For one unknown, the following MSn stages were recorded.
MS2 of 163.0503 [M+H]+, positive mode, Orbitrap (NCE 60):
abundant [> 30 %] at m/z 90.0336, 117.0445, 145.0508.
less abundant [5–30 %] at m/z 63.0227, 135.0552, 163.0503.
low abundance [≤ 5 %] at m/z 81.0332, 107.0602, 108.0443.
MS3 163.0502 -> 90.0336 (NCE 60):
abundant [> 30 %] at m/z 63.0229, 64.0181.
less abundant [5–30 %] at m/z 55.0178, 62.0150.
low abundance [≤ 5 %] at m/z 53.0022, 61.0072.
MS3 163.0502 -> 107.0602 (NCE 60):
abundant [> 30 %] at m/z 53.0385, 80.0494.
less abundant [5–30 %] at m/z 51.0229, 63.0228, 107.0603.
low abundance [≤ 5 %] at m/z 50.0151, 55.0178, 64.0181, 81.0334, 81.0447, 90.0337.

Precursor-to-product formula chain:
C8H7N2O2+ -(C2O2)-> C6H7N2+
Elemental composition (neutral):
C8H6N2O2
Compound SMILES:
c12cccc(C(=O)O)c1nc[nH]2
